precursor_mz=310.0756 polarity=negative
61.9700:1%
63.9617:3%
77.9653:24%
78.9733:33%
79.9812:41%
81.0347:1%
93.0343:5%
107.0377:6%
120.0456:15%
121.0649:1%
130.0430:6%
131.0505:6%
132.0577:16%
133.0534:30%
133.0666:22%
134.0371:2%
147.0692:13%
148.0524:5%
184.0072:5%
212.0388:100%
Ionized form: [M-H]-
Theoretical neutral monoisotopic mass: 311.0827
Determine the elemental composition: C14H17NO5S
Which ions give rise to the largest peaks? 212.0388 C9H10NO3S-, 184.0072 C7H6NO3S-, 133.0666 C9H9O-, 132.0577 C9H8O-, 131.0505 C9H7O-, 79.9812 H2NO2S-, 78.9733 HNO2S-, 77.9653 NO2S-
Identify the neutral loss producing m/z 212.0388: C5H6O2
Functional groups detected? carboxylic acid; sulfonamide; benzene ring
Report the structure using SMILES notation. CC1Cc2cc(S(=O)(=O)NC3CC(C(=O)O)C3)ccc2O1
MS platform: Bruker timsTOF Pro 2
Which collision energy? 60 eV
CCS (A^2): 169.0
